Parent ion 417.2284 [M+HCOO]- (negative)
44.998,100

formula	C23H32O4
fragments	44.998 CHO2-
smiles	CC12CCC(O)CC1=CCC1C2CCC2(C)C(C3=CC(=O)OC3)CCC12O
name	Xysmalogenin
instrument	Orbitrap ID-X
collision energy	NCE 60%
